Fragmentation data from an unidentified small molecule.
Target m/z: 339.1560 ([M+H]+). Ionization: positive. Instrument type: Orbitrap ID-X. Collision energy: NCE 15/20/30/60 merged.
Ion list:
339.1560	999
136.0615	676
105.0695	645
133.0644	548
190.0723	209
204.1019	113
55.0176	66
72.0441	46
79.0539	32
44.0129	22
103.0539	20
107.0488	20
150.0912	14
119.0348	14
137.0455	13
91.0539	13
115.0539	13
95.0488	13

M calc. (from [M+H]+): 339.1560 - 1.0073 = 338.1487 Da
Of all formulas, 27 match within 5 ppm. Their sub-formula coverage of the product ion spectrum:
C17H18N6O2 -1.2 ppm, 100%
C12H19ClN10 +1.3 ppm, 89%
C14H19FN6O3 -4.6 ppm, 100%
Result: C17H18N6O2 (-1.2 ppm, RDBE 12). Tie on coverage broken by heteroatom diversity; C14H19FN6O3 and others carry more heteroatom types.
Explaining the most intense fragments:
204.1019 C12H14NO2+, loss of C5H5N5
190.0723 C8H8N5O+, loss of C9H11NO
136.0615 C5H6N5+, loss of C12H13NO2; protonated adenine
133.0644 C9H9O+, loss of C8H10N6O
105.0695 C8H9+, loss of C9H10N6O2
Substructures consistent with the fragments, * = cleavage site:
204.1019 *CCC(=O)NC1COc2ccccc2C1
190.0723 *C(=O)CCn1cnc2c(N)ncnc21
136.0615 *n1cnc2c(N)ncnc21
133.0644 *C1COc2ccccc2C1
Compound: Nc1ncnc2c1ncn2CCC(=O)NC1COc2ccccc2C1; Formula: C17H18N6O2
